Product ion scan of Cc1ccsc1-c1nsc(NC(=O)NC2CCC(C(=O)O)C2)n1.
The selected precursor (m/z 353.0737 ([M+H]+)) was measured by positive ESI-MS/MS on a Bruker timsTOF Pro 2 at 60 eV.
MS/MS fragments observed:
Product m/z | RelativeIntensity
75.002 | 331
80.050 | 50
85.011 | 102
96.003 | 41
97.011 | 268
112.022 | 232
122.006 | 403
123.014 | 999
124.022 | 709
128.983 | 163
139.034 | 26
140.983 | 76
155.994 | 669
165.036 | 34
166.045 | 31
180.990 | 24
198.016 | 354
223.996 | 88
